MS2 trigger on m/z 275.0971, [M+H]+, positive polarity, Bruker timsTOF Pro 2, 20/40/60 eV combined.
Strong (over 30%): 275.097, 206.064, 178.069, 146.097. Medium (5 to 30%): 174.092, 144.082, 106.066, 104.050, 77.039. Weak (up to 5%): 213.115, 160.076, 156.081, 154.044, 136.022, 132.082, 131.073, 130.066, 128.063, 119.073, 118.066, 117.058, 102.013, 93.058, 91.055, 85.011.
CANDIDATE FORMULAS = C10H15FN4O2S (-0.6 ppm), C11H19N2O2PS (-2.4 ppm), C13H14N4OS (+3.6 ppm), C7H16F2N4O3S (-4.7 ppm); 33 CHNOPSFCl formulas within 10 ppm
FORMULA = C13H14N4OS
FRAGMENTS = 206.064 C11H12NOS+; 178.069 C10H12NS+; 174.092 C11H12NO+; 146.097 C10H12N+; 104.050 C7H6N+
DIAGNOSTIC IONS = 77.039 = phenyl
GROUPS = lactam; thioether; benzene ring
SMILES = O=C1C(Sc2nnc[nH]2)CCCN1c1ccccc1
NAME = 1-phenyl-3-(4H-1,2,4-triazol-3-ylsulfanyl)piperidin-2-one
